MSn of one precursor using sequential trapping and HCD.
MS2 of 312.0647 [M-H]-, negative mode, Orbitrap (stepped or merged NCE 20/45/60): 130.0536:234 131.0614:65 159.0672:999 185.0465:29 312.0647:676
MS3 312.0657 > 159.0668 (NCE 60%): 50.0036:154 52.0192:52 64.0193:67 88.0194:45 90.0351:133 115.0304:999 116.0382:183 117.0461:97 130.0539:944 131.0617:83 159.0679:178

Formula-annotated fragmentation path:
C15H11ClN5O- -(C7H4ClNO)-> C8H7N4-
Formula	C15H12ClN5O
Smiles	O=C(Cc1nc(-c2ccccn2)n[nH]1)Nc1ccc(Cl)cc1
